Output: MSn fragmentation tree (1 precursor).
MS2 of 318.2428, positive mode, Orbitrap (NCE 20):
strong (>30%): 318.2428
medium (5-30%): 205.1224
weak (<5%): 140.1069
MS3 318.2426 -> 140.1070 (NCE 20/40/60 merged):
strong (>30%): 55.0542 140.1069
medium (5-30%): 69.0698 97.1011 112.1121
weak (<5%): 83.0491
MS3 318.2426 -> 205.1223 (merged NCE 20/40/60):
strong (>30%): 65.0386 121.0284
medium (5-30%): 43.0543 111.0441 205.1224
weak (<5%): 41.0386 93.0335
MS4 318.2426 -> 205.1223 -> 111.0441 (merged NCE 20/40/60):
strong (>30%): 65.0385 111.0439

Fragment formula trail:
C20H32NO2+ -(C12H18O)-> C8H14NO+
C20H32NO2+ -(C7H15N)-> C13H17O2+
Q: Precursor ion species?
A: [M+H]+
Q: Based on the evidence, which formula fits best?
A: C20H31NO2
Q: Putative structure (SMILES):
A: CCCCCCOc1ccc(C(=O)N2CC(C)CC(C)C2)cc1
Q: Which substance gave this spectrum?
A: (3,5-dimethylpiperidin-1-yl)[4-(hexyloxy)phenyl]methanone
